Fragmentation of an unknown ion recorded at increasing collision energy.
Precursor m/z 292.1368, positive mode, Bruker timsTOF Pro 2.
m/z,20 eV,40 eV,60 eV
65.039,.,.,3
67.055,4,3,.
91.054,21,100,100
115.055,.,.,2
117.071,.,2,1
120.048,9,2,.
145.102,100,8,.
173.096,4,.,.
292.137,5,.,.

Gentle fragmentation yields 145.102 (C11H13+) as the main ion, while stronger fragmentation makes 91.054 (C7H7+) the main ion.
Which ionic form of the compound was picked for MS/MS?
[M+H]+
Which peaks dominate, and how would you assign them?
145.102 C11H13+, 91.054 C7H7+
Empirical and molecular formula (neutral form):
C16H21NO2S
Q: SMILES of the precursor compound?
O=C(N1CCS(=O)CC1)C1(Cc2ccccc2)CCC1
